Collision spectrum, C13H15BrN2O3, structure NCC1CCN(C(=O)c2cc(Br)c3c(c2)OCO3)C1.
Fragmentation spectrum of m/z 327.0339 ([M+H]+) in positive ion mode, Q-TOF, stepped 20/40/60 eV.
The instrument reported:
strong (>30%): 226.934 327.034
medium (5-30%): 142.950 198.940
weak (<5%): 116.934
